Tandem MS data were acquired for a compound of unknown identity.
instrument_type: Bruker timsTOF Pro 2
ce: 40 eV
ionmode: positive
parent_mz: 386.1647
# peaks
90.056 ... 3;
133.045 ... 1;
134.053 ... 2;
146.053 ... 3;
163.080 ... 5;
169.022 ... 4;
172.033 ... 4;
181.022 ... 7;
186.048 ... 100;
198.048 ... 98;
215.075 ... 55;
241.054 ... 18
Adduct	[M+H]+
Formula	C18H25ClFN3O3
Name	3-({[1-tert-butyl-2-(4-chloro-3-fluorophenyl)pyrrolidin-3-yl]carbamoyl}amino)propanoic acid
Smiles	C(CC(=O)O)NC(=O)NC1CCN(C(C)(C)C)C1c1ccc(Cl)c(F)c1
